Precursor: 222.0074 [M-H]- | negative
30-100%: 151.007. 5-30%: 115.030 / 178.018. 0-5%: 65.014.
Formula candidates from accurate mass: C8H6N3O3P (0.0 ppm), C9H6ClN3O2 (-0.8 ppm), C6H9NO6S (-1.7 ppm); 6 CHNOPSFCl formulas within 5 ppm. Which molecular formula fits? C9H6ClN3O2. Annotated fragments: 178.018 C8H5ClN3-. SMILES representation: O=C(O)c1cc(Cl)ccc1-n1cncn1. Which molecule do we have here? 5-CHLORO-2-(1H-1,2,4-TRIAZOL-1-YL)BENZOIC ACID. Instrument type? Orbitrap ID-X. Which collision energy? NCE 15/20/60 merged.
